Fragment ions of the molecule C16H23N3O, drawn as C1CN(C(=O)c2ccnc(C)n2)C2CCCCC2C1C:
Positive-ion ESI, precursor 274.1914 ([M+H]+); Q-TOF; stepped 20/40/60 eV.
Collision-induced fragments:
strong (>30%): 274.1919 150.0669 138.0671 95.0863 95.0612 93.0455 81.0706
medium (5-30%): 152.1440 137.1332 121.0402 79.0550
weak (<5%): 110.0969 77.0393
